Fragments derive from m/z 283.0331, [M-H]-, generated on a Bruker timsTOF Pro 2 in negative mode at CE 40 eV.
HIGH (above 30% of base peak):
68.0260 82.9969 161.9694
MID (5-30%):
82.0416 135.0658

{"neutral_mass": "284.0402", "precursor_ion": "C10H11N4O2S2-", "fragments": "161.9694 C4H4NO2S2-, 82.9969 C4H3S-, 68.0260 C2H2N3-", "formula": "C10H12N4O2S2", "rdbe": "7", "groups": "sulfonamide; thiophene", "smiles": "O=S(=O)(NC1CCCn2ncnc21)c1cccs1"}
